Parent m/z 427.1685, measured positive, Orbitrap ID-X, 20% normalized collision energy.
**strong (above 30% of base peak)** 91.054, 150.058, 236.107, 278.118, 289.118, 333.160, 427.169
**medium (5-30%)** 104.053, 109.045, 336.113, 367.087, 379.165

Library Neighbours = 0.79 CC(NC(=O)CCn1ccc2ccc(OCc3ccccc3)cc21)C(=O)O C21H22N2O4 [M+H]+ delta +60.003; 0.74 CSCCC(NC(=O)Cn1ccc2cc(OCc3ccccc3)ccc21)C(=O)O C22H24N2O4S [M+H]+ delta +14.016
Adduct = [M+H]+
Neutral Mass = 426.1613
Formula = C23H26N2O4S
Diagnostic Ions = 91.054 = benzyl/tropylium
Class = Organic acids and derivatives > Carboxylic acids and derivatives > Amino acids, peptides, and analogues
Smiles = CSCCC(NC(=O)CCn1ccc2ccc(OCc3ccccc3)cc21)C(=O)O
